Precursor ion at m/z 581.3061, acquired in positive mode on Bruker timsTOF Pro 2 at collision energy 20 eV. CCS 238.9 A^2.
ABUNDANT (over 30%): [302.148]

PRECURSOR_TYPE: [2M+Na]+. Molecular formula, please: C14H21N3O3. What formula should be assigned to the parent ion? C28H42N6NaO6+. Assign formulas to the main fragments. 302.148 C14H21N3NaO3+.
